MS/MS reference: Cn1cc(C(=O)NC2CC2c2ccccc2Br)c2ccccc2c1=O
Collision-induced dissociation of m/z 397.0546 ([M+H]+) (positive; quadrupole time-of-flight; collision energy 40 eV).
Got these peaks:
**WEAK** 89.040 [C7H5+], 116.063 [C9H8+]
**MEDIUM** 131.050, 158.061 [C10H8NO+]
**STRONG** 186.056 [C11H8NO2+]
CCS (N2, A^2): 185.2
